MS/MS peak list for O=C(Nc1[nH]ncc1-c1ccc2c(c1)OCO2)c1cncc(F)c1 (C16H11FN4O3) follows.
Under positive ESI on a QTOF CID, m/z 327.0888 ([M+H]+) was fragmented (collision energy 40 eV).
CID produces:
# above 30% of base peak
96.025 214.062 124.019
# 5-30%
157.040 129.045 114.035 203.069 186.055 76.019 98.040 141.046 188.058
